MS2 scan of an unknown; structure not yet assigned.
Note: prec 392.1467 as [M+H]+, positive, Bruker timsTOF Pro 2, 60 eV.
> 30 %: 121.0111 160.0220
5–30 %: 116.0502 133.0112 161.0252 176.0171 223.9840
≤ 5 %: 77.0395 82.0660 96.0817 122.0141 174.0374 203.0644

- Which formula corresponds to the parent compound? C19H25N3O2S2
- Molecular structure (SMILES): O=S(=O)(c1csc(-c2ccccc2)n1)N1CCCC(N2CCCC2)CC1
- Identity: 1-[(2-phenyl-1,3-thiazol-4-yl)sulfonyl]-4-(pyrrolidin-1-yl)azepane
